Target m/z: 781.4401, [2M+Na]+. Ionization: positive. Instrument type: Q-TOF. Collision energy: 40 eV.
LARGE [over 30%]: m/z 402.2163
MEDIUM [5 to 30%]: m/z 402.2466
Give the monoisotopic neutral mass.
379.2260
Which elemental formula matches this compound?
C23H29N3O2
